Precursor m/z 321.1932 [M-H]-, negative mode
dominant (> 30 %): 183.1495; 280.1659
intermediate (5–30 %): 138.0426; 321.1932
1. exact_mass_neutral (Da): 322.2005
2. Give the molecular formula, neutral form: C16H26N4O3
3. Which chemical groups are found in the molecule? amide, urea, piperidine
4. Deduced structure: Cc1noc(C)c1NC(=O)N1CCCC(CNC(=O)C(C)C)C1
5. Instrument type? Orbitrap ID-X
6. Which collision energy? 20% (normalized)
